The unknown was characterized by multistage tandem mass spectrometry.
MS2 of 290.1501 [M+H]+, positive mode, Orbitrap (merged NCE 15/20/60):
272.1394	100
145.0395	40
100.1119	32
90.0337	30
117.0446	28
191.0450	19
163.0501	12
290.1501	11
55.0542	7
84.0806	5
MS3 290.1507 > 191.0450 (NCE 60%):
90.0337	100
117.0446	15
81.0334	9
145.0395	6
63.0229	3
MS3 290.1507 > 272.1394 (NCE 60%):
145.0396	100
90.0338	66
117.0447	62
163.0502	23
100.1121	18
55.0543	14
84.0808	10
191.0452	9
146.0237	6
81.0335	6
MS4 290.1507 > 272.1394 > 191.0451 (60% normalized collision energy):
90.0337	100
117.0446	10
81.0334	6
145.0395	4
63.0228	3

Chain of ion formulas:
C15H20N3O3+ -(H2O)-> C15H18N3O2+
Formula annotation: C15H19N3O3. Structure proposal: CCN(CC(C)(C)O)C(=O)c1n[nH]c(=O)c2ccccc12.
